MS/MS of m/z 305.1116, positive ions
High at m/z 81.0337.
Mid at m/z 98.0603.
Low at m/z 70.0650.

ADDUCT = [M+H]+
CANDIDATE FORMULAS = C13H15F3N2O3 (+2.8 ppm), C18H21ClS (-3.0 ppm), C13H18ClF5 (+8.6 ppm); 47 CHNOPSFCl formulas within 10 ppm
FORMULA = C13H15F3N2O3
PRECURSOR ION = C13H16F3N2O3+
SMILES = N(Cc1ccco1)(CC(F)(F)F)C(=O)C1CCC(=O)N1C
INSTRUMENT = Bruker timsTOF Pro 2
COLLISION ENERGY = 60 eV
CCS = 163.2
